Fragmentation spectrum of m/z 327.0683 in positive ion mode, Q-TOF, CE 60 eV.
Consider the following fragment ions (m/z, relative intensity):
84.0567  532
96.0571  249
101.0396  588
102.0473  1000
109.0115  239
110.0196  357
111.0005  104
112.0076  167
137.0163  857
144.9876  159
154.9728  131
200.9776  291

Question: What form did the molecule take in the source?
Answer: [M+H]+
Question: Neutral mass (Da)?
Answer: 326.0604
Question: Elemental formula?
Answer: C13H15ClN4O2S
Question: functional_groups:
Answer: sulfone, tertiary amine, benzene ring, aryl chloride
Question: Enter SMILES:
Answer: CN(Cc1cnnn1C)C1CS(=O)(=O)c2ccc(Cl)cc21
